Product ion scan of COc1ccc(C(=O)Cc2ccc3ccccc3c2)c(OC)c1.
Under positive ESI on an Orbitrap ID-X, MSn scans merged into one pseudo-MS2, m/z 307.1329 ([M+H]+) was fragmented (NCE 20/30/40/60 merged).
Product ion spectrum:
    77.0384 | 11 = C6H5+
    79.0177 | 18
    92.0255 | 11 = C6H4O+
    107.0126 | 22
    115.0541 | 20
    122.0360 | 28 = C7H6O2+
    141.0698 | 29 = C11H9+
    165.0545 | 100 = C9H9O3+
